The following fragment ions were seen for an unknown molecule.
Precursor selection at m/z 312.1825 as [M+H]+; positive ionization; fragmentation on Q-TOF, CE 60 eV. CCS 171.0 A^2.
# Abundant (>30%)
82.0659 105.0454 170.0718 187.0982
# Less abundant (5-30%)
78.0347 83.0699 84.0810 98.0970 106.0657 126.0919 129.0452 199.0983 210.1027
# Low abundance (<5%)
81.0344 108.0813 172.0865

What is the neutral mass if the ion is [M+H]+? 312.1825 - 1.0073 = 311.1752 Da.
A 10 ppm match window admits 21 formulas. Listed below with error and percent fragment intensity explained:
C14H22FN5O2 -1.7 ppm, 55%
C17H21N5O +2.0 ppm, 92%
C15H26N3O2P -3.3 ppm, 55%
The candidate C17H21N5O wins on explained fragment intensity; error +2.0 ppm, RDBE 10.
MS2 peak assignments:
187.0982 C10H11N4+, loss of C7H11NO
170.0718 C10H8N3+, loss of C7H14N2O
129.0452 C8H5N2+, loss of C9H17N3O
126.0919 C7H12NO+, loss of C10H10N4
105.0454 C6H5N2+, loss of C11H17N3O
82.0659 C5H8N+, loss of C12H14N4O
78.0347 C5H4N+, loss of C12H18N4O
Parts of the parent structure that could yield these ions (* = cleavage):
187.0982 *Nc1cc(C)nc(-c2ccccn2)n1
170.0718 *c1cc(C)nc(-c2ccccn2)n1
126.0919 *CC1CCN(C)C(=O)C1
78.0347 *c1ccccn1
The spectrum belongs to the C17H21N5O compound Cc1cc(NCC2CCN(C)C(=O)C2)nc(-c2ccccn2)n1.
